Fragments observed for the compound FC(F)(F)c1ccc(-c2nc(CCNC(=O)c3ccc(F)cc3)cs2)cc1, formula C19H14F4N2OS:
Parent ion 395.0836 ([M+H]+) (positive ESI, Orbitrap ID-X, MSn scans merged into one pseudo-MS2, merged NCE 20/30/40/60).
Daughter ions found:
**+++ [over 30%]** 44.9793, 75.0228, 85.0104, 113.0396, 123.0238, 123.0349, 256.0401, 395.0832
